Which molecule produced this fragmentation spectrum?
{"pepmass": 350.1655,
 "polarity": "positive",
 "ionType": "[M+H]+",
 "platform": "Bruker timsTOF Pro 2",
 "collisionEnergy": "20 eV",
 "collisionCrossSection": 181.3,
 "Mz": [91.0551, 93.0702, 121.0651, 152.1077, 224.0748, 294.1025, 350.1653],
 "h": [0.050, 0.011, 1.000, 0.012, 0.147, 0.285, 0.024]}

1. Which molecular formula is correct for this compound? C16H23N5O2S
2. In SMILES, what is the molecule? COc1ccccc1CN(C)C(=O)CSc1nnnn1C(C)(C)C
